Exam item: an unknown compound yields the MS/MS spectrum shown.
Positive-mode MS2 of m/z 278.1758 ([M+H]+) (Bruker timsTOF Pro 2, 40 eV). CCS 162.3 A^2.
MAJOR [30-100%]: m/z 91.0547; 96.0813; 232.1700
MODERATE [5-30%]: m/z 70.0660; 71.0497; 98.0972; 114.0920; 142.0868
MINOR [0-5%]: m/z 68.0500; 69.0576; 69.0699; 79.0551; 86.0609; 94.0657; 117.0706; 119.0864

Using [M+H]+, the arithmetic 278.1758 - 1.0073 gives 277.1685 Da for M.
The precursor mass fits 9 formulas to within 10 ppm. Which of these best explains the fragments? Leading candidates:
C13H24FNO4 -1.5 ppm, 63%
C16H23NO3 +2.6 ppm, 100%
C14H20FN5 -6.3 ppm, 85%
C10H24N5O2P +6.4 ppm, 64%
C9H20FN7O2 +8.2 ppm, 64%
Second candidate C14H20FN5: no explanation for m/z 114.0920. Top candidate C16H23NO3: C6H12NO+.
The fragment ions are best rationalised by C16H23NO3 (delta +2.6 ppm, RDBE 6).
Fragment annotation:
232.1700 C15H22NO+, loss of formic acid (or H2O + CO) (CH2O2)
142.0868 C7H12NO2+, loss of C9H12O
114.0920 C6H12NO+, loss of C10H12O2
98.0972 C6H12N+, loss of C10H12O3
96.0813 C6H10N+, loss of C10H14O3
91.0547 C7H7+, loss of C9H17NO3; benzyl/tropylium
71.0497 C4H7O+, loss of C12H17NO2
Structure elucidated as CC(C(=O)O)N1CCC(OCCCc2ccccc2)C1; its formula is C16H23NO3.
